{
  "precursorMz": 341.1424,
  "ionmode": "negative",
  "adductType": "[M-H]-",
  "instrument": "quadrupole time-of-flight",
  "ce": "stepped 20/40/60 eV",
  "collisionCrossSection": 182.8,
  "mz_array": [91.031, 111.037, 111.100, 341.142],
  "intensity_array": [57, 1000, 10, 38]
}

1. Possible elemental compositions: C18H19FN4O2 (+1.4 ppm), C14H27FO6S (-4.6 ppm), C10H18N10O4 (-4.6 ppm), C10H24ClFN8S (-6.0 ppm), C15H23FN4O2S (-8.5 ppm); 56 CHNOPSFCl formulas within 10 ppm
2. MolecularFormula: C18H19FN4O2
3. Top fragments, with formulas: 111.037 C5H4FN2-, 91.031 C5H3N2-
4. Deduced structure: O=C(NCC1CC(=O)N(Cc2ccccc2)C1)Nc1ccncc1F
5. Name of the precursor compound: 3-[(1-benzyl-5-oxopyrrolidin-3-yl)methyl]-1-(3-fluoropyridin-4-yl)urea
